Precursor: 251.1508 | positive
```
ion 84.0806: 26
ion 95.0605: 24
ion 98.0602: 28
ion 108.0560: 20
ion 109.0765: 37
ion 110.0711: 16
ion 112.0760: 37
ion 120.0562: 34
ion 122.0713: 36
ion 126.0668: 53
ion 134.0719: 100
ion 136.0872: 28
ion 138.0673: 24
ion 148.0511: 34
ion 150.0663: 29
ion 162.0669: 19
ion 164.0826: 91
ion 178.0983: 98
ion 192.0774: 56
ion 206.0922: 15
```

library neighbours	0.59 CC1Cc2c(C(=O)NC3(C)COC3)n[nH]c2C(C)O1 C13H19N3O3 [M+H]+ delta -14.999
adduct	[M+H]+
neutral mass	250.1430
formula	C12H18N4O2
smiles	CCOc1cncc(NC2CCC(=O)N(C)C2)n1
instrument	Bruker timsTOF Pro 2
collision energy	40 eV
ccs	157.5
